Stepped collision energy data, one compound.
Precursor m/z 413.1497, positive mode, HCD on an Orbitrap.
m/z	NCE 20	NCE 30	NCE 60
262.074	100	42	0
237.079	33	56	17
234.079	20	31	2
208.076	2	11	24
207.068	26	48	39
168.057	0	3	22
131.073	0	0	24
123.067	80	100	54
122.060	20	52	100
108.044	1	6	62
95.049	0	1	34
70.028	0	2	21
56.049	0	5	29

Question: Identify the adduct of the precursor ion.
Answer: [M+H]+
Question: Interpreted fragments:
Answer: 237.079 C12H14ClN2O+, 207.068 C11H12ClN2+, 168.057 C9H11ClN+, 131.073 C9H9N+, 95.049 C6H7O+, 70.028 C3H4NO+, 56.049 C3H6N+
Question: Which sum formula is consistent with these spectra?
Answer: C20H21ClN6O2
Question: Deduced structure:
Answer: COc1ccc(-n2nnc(C(=O)N3CCN(c4cc(Cl)ccc4C)CC3)n2)cc1
